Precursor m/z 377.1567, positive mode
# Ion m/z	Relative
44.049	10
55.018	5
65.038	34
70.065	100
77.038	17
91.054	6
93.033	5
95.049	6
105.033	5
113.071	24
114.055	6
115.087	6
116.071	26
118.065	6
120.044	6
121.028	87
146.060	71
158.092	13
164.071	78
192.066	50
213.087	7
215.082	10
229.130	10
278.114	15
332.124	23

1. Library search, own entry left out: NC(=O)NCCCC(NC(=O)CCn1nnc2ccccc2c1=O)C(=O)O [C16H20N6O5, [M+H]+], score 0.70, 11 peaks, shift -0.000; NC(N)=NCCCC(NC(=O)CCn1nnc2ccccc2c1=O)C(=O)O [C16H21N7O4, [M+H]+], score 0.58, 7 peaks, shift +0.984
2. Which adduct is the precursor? [M+H]+
3. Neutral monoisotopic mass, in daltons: 376.1495
4. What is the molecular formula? C16H20N6O5
5. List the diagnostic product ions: 77.038 = phenyl
6. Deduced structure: CC(C(=O)NC(CCCNC(N)=O)C(=O)O)n1nnc2ccccc2c1=O
7. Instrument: Orbitrap ID-X, MSn scans merged into one pseudo-MS2
8. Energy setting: stepped or merged NCE 15/20/40/60
